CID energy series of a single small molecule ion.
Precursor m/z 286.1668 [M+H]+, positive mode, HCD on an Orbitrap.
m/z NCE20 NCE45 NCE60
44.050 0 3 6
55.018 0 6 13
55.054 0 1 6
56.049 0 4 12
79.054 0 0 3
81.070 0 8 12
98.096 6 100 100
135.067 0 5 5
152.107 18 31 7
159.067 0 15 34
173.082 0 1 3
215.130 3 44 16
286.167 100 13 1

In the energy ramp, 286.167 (C15H20N5O+) starts as the base peak and 98.096 (C6H12N+) ends as it.
FRAGMENTS: 215.130 C12H15N4+; 159.067 C8H7N4+; 152.107 C9H14NO+; 98.096 C6H12N+; 81.070 C6H9+; 56.049 C3H6N+; 55.018 C3H3O+
FORMULA: C15H19N5O
SMILES: C(=O)(C=C)N1CC(Nc2ncnc3[nH]ccc23)CCC1C
